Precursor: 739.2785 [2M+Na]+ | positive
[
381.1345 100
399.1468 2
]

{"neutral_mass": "358.1441", "formula": "C18H19FN4O3", "instrument": "Bruker timsTOF Pro 2", "collision_energy": "20/40/60 eV combined", "ccs": "263.6"}
